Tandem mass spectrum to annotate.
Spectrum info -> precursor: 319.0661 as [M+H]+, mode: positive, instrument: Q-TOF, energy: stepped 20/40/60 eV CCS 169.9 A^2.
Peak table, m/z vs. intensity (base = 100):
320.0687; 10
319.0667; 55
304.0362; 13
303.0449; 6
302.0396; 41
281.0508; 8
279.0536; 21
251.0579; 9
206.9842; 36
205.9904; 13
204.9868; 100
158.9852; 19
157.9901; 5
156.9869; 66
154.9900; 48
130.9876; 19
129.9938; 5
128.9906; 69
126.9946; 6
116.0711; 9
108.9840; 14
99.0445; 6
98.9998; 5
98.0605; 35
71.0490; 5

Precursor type [M+H]+; M(neutral) = 319.0661 - 1.0073 = 318.0588 Da.
Of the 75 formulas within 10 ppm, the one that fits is C13H13ClF2N2O3 (+1.7 ppm, RDBE 7).
Diagnostic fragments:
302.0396 C13H11ClF2NO3+, loss of ammonia (H3N)
279.0536 C13H12ClN2O3+, loss of F2H2
251.0579 C12H12ClN2O2+, loss of CH2F2O
204.9868 C8H4ClF2O2+, loss of C5H10N2O
154.9900 C7H4ClO2+, loss of C6H10F2N2O
128.9906 C6H3ClF+, loss of C7H11FN2O3
126.9946 C6H4ClO+, loss of C7H10F2N2O2
108.9840 C6H2Cl+, loss of C7H12F2N2O3
98.0605 C5H8NO+, loss of C8H6ClF2NO2
Pieces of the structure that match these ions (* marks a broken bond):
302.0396 *CC(CCC(*)=O)NC(=O)c1cc(Cl)ccc1OC(F)F
279.0536 *C(*)Oc1ccc(Cl)cc1C(=O)NC1CCC(=O)NC1
251.0579 *c1ccc(Cl)cc1C(=O)NC1CCC(=O)NC1
204.9868 *C(=O)c1cc(Cl)ccc1OC(F)F
Output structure O=C1CCC(NC(=O)c2cc(Cl)ccc2OC(F)F)CN1, formula C13H13ClF2N2O3.
